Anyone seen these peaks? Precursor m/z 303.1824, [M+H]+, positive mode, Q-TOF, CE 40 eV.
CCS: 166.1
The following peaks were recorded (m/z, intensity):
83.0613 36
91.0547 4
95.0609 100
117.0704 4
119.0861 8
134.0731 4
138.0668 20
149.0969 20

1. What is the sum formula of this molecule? C16H22N4O2
2. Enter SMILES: COc1cc(CCNC(=O)NCc2cnn(C)c2)ccc1C
